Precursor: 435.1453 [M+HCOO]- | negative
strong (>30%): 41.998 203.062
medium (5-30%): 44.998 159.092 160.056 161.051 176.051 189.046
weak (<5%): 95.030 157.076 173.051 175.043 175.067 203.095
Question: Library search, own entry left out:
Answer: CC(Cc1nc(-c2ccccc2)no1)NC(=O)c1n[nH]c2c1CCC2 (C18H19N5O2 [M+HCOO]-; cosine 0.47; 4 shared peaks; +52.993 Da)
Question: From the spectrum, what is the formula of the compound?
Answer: C22H19FN4O2
Question: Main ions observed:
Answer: 161.051 C9H6FN2-; 159.092 C10H11N2-; 157.076 C10H9N2-; 95.030 C6H4F-; 41.998 CNO-
Question: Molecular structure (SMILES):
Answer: O=C(Cn1cnc(-c2ccc(F)cc2)cc1=O)NCCc1c[nH]c2ccccc12
Question: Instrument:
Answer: Orbitrap ID-X
Question: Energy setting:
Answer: 60% (normalized)
